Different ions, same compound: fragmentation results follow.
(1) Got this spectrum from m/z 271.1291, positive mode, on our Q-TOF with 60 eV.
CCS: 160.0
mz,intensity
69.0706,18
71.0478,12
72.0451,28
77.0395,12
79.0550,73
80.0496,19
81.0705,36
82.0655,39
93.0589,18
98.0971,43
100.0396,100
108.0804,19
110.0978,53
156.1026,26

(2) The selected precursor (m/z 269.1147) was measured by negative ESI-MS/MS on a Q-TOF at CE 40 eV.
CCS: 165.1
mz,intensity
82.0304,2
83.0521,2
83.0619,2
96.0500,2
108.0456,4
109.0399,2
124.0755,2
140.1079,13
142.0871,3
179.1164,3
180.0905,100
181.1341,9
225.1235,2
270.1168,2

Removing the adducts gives 270.1218 from 271.1291 as [M+H]+, 270.1220 from 269.1147 as [M-H]-.
Formula	C12H18N2O5
Fragments	from the [M+H]+ precursor, 110.0978 C7H12N+, 100.0396 C4H6NO2+, 98.0971 C6H12N+, 82.0655 C5H8N+, 79.0550 C6H7+
Smiles	CN1C(=O)OCC1C(=O)N1CCC(C)(C(=O)O)CC1
